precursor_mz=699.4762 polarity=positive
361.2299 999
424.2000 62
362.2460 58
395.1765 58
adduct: [2M+Na]+
formula: C16H30N6O2
smiles: CC(C)(O)CN1CCN(C(=O)NCc2ncnn2C(C)(C)C)CC1
instrument: Bruker timsTOF Pro 2
collision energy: 40 eV
ccs: 281.1
